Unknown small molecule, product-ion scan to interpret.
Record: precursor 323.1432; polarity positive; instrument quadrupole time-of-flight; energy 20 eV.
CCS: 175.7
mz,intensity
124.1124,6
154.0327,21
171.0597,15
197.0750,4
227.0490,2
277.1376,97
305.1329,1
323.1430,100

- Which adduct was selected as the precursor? [M+H]+
- Based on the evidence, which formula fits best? C16H22N2O3S
- Assigned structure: CC(C)c1nc(C(=O)N2C(C(=O)O)CC3CCCCC32)cs1
